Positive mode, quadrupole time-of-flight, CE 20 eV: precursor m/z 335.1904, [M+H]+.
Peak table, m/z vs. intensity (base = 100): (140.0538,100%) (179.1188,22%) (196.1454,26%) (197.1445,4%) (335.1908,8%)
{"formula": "C17H26N4OS", "rdbe": "7", "groups": "amide, pyrazole, thiazole", "smiles": "CCC(CC)n1nc(C(=O)NC(C)(C)c2nc(C)cs2)cc1C"}
